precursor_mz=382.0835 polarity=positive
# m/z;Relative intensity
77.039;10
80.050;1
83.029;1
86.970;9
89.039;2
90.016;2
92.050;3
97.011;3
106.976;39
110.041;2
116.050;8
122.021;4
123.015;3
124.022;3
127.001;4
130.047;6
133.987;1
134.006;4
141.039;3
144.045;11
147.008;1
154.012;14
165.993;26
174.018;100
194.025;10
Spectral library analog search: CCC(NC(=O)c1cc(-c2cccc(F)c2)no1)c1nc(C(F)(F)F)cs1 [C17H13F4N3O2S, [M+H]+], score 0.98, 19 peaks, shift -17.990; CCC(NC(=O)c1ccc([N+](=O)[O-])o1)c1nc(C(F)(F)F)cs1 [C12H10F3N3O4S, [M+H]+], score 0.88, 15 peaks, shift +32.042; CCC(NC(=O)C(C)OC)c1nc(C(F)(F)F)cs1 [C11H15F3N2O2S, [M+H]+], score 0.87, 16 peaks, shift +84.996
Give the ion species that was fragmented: [M+H]+
Which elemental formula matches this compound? C17H14F3N3O2S
Major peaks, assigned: 194.025 C7H7F3NS+, 174.018 C7H6F2NS+, 165.993 C5H3F3NS+, 154.012 C7H5FNS+, 144.045 C9H6NO+
Candidate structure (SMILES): O=C(NC(CC)c1nc(C(F)(F)F)cs1)c1cc(-c2ccccc2)no1
Instrument: Bruker timsTOF Pro 2
CE: 60 eV
CCS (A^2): 189.1
